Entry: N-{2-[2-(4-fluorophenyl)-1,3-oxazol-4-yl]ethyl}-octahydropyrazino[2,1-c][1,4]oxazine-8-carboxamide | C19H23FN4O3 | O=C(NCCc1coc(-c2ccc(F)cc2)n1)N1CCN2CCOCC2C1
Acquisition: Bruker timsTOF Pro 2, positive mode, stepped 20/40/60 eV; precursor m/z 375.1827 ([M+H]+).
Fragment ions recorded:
• [100.076, 3]
• [122.041, 6]
• [135.061, 7]
• [141.103, 3]
• [143.119, 100]
• [162.072, 4]
• [190.067, 4]
• [233.073, 24]
• [375.183, 4]
Ion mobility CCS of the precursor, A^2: 190.2
